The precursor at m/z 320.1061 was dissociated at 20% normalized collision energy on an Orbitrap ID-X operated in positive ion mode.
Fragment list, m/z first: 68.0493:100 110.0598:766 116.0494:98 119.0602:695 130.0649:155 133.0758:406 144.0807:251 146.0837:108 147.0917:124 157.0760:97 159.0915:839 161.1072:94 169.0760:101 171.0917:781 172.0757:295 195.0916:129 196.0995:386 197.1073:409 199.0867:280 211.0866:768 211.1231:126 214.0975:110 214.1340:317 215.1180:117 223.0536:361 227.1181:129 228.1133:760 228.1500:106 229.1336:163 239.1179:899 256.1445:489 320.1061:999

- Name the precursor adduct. [M+H]+
- Mass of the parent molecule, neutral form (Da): 319.0991
- Formula, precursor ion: C15H18N3O3S+
- Peak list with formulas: 239.1179 C15H15N2O+, 171.0917 C11H11N2+, 159.0915 C10H11N2+
- Determine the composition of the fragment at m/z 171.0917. C11H11N2+
- To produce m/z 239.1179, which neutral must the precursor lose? H3NO2S
- Predicted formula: C15H17N3O3S
- DBE: 9
- Substructures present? aniline nitrogen; sulfonamide; benzene ring
- SMILES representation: Cc1noc(C)c1CN1c2ccccc2N(C2CC2)S1(=O)=O
